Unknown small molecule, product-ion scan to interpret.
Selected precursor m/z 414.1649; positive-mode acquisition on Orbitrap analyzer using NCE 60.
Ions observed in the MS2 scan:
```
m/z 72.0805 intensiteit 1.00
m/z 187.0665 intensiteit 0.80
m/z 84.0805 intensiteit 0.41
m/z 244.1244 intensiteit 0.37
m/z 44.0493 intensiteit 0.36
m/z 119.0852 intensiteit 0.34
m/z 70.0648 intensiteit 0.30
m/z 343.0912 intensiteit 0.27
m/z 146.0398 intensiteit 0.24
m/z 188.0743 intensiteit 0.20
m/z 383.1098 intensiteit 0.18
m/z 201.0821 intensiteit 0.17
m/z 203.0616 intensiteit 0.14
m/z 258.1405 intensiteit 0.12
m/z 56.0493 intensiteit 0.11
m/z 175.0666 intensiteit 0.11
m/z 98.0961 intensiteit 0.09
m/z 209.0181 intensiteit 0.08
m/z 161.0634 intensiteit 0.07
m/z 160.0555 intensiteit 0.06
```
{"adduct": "[M+H]+", "formula": "C22H24FN3O2S", "groups": "tertiary amine; aniline nitrogen; benzene ring; pyridine; piperazine; aryl fluoride", "smiles": "C1CN(CC)CCN1c1c(S(=O)(=O)c2ccc(C)cc2)cnc2ccc(F)cc12"}
